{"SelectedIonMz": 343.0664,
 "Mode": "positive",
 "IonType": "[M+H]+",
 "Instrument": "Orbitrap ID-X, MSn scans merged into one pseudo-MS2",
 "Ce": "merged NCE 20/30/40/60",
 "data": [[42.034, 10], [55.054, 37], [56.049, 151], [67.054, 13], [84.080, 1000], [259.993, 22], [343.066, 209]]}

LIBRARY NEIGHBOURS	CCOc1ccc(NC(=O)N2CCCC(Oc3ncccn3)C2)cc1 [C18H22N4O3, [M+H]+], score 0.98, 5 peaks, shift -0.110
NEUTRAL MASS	342.0593
FORMULA	C14H19IN2
SMILES	Ic1cccc2c1CCN(C1CCCNC1)C2
NAME	5-Iodo-2-(piperidin-3-yl)-1,2,3,4-tetrahydroisoquinoline
